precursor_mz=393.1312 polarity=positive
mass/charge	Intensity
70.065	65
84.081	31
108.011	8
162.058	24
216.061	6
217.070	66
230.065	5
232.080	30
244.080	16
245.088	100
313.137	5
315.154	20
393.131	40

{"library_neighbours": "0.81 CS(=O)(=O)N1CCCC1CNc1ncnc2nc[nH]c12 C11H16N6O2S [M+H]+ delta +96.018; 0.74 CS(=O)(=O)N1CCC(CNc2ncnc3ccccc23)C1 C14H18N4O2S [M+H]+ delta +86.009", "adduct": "[M+H]+", "neutral_mass": "392.1242", "formula": "C14H19F3N6O2S", "fragments": "315.154 C13H18F3N6+, 232.080 C8H9F3N5+, 230.065 C8H7F3N5+, 217.070 C8H8F3N4+, 162.058 C6H12NO2S+, 108.011 C2H6NO2S+, 84.081 C5H10N+, 70.065 C4H8N+", "smiles": "Cc1c(NCC2CCCN2S(C)(=O)=O)nn2c(C(F)(F)F)nnc2c1C", "instrument": "Orbitrap ID-X", "collision_energy": "45% (normalized)"}
